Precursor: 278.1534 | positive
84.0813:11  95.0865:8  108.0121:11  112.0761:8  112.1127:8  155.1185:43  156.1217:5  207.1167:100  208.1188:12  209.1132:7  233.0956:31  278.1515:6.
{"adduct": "[M+H]+", "neutral_mass": "277.1460", "formula": "C11H23N3O3S", "precursor_ion": "C11H24N3O3S+", "neutral_losses": "C2H7N (dimethylamine or ethylamine) to 233.0956", "smiles": "C(CC1CCCCN1C(=O)NCC)NS(C)(=O)=O", "name": "N-ethyl-2-(2-methanesulfonamidoethyl)piperidine-1-carboxamide", "instrument": "Bruker timsTOF Pro 2", "collision_energy": "20/40/60 eV combined", "ccs": "159.3"}
